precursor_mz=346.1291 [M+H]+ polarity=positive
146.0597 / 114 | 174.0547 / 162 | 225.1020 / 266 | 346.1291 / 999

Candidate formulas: C11H19N7O4S (-0.3 ppm), C19H15N5O2 (-2.2 ppm), C10H17FN9O2P (-2.5 ppm), C13H20ClF4N3O (-3.7 ppm), C14H18F3N5S (-4.9 ppm); 33 CHNOPSFCl formulas within 5 ppm. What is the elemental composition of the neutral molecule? C19H15N5O2. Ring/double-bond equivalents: 15. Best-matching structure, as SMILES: N#Cc1nccnc1OC1CCN(C(=O)c2nccc3ccccc23)C1. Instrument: Orbitrap ID-X. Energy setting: 20% (normalized).
